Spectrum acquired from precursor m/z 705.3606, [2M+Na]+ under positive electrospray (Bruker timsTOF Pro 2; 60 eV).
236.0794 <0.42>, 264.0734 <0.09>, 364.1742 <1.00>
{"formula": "C18H23N5O2", "precursor_ion": "C36H46N10NaO4+", "fragments": "364.1742 C18H23N5NaO2+, 236.0794 C12H11N3NaO+", "rdbe": "10", "groups": "amide; tertiary amine; nitrile; pyridine; piperazine", "smiles": "CN1CCN(C(=O)C2(NC(=O)c3ccc(C#N)cn3)CCCC2)CC1"}
